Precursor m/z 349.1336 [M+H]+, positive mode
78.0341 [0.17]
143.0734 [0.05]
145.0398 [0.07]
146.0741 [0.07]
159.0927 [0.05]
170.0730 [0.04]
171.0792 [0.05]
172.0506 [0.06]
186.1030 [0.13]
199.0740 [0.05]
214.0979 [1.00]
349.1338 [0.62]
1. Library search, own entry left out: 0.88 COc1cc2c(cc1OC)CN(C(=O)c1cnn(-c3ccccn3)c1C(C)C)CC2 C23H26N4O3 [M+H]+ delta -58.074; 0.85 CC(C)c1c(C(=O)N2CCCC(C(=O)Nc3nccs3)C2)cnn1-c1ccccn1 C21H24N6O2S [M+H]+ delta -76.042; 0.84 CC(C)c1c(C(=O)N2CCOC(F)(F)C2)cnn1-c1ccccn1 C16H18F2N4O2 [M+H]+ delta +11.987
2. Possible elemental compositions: C18H21ClF4 (-1.3 ppm), C16H20N4O3S (+2.0 ppm), C15H24O7S (+5.9 ppm), C18H21ClN2O3 (+6.5 ppm); 88 CHNOPSFCl formulas within 10 ppm
3. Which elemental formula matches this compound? C16H20N4O3S
4. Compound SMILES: CC(C)c1c(C(=O)NC2CCS(=O)(=O)C2)cnn1-c1ccccn1
5. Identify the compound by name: N-(1,1-dioxo-1lambda6-thiolan-3-yl)-5-(propan-2-yl)-1-(pyridin-2-yl)-1H-pyrazole-4-carboxamide
6. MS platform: Bruker timsTOF Pro 2
7. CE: stepped 20/40/60 eV
8. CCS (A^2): 185.6
